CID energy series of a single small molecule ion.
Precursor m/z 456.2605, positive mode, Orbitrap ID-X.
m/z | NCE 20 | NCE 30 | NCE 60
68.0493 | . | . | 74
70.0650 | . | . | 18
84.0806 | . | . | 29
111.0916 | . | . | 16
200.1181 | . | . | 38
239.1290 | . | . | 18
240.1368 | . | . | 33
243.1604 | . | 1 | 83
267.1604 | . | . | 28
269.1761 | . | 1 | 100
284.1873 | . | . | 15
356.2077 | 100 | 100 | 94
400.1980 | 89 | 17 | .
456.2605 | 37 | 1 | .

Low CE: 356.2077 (C19H26N5O2+) most intense. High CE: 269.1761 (C16H21N4+) most intense.
Adduct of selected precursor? [M+H]+. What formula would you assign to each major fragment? 400.1980 C20H26N5O4+, 356.2077 C19H26N5O2+, 284.1873 C16H22N5+, 269.1761 C16H21N4+, 267.1604 C16H19N4+, 243.1604 C14H19N4+, 239.1290 C14H15N4+, 200.1181 C12H14N3+. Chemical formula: C24H33N5O4. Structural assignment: Cc1cc(N2CCN(C3CC(C(=O)O)N(C(=O)OC(C)(C)C)C3)CC2)n(-c2ccccc2)n1.
